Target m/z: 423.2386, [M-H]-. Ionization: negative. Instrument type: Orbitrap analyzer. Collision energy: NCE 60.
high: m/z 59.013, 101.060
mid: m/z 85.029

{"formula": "C23H36O7", "fragments": "101.060 C5H9O2-; 85.029 C4H5O2-; 59.013 C2H3O2-", "diagnostic_ions": "59.013 = acetate or sugar cross-ring ion", "class": "Medium-chain hydroxy acids and derivatives", "groups": "carboxylic acid, ester, alcohol", "name": "pravastatin", "smiles": "CCC(C)C(=O)OC1CC(O)C=C2C=CC(C)C(CCC(O)CC(O)CC(=O)O)C21", "main_family": "Trichocomaceae"}
